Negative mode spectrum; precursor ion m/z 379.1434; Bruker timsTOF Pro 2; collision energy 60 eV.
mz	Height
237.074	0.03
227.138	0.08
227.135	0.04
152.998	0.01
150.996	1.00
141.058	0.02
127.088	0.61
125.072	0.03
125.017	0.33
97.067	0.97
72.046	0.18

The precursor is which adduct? [M-H]-. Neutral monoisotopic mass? 380.1503. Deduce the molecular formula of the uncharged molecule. C19H25ClN2O4. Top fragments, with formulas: 150.996 C8H4ClO-, 127.088 C6H11N2O-, 125.017 C7H6Cl-, 97.067 C6H9O-, 72.046 C3H6NO-. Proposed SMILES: CC(C)(CC(=O)O)CC(=O)N1CCN(C(=O)Cc2ccccc2Cl)CC1.
